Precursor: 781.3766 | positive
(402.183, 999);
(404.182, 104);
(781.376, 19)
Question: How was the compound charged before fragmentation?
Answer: [2M+Na]+
Question: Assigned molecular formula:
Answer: C19H29N3O3S
Question: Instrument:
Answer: Bruker timsTOF Pro 2
Question: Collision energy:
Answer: stepped 20/40/60 eV
Question: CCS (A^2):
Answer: 282.5
